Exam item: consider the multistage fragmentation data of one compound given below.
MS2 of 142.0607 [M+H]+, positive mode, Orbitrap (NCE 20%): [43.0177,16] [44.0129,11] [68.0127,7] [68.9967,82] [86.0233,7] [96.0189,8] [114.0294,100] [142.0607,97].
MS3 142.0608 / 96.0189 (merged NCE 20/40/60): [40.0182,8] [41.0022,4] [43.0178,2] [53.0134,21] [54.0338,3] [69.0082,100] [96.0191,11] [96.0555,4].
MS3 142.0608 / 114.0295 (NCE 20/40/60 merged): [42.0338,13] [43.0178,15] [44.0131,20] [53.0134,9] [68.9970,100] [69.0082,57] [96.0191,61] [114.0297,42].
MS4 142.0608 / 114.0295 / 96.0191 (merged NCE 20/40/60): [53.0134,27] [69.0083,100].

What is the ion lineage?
C5H8N3O2+, minus C2H6O gives C3H2N3O+
C5H8N3O2+, minus C2H4 gives C3H4N3O2+, minus H2O gives C3H2N3O+
formula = C5H7N3O2
name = 1-ETHYL-1H-1,2,3-TRIAZOLE-5-CARBOXYLIC ACID
smiles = CCn1nncc1C(=O)O
